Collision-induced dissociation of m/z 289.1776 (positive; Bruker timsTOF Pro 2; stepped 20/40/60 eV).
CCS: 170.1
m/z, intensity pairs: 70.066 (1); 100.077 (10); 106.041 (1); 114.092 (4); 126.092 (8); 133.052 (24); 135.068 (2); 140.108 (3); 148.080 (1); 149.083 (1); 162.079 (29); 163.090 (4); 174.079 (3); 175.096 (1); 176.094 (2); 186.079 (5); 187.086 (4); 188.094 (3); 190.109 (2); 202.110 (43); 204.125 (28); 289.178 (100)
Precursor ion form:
[M+H]+
Formula:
C14H20N6O
Which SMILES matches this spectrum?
Cn1ncc2c(N3CC(C)(N4CCOCC4)C3)ncnc21
